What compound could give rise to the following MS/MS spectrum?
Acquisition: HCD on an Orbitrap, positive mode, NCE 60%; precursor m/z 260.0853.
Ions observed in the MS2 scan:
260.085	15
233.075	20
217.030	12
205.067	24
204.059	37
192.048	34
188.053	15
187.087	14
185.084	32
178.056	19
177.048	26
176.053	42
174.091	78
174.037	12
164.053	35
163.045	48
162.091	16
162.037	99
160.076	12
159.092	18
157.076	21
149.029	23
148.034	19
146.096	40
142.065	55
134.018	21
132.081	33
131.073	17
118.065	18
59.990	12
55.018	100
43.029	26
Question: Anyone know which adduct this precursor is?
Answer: [M+H]+
Question: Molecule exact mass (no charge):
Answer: 259.0779
Question: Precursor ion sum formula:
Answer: C13H14N3OS+
Question: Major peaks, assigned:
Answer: 233.075 C12H13N2OS+; 204.059 C10H10N3S+; 177.048 C9H9N2S+; 142.065 C10H8N+; 132.081 C9H10N+; 131.073 C9H9N+; 118.065 C8H8N+; 55.018 C3H3O+
Question: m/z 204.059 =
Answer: C10H10N3S+
Question: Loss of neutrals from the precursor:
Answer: CHN (hydrogen cyanide) to 233.075
Question: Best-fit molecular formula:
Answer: C13H13N3OS
Question: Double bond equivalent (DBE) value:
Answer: 9
Question: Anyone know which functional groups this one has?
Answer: lactam; aniline nitrogen; benzene ring; thiazole
Question: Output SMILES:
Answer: CN1C(=O)CCc2cc(-c3csc(N)n3)ccc21
